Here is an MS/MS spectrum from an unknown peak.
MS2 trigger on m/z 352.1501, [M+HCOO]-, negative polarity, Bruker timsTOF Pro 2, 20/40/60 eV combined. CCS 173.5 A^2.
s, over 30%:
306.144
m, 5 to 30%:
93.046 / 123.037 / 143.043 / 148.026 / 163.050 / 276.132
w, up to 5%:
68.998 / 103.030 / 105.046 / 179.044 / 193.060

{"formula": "C13H20F3N3O2", "smiles": "CC(C)(CC)NC(=O)Cn1cc(CCO)c(C(F)(F)F)n1"}
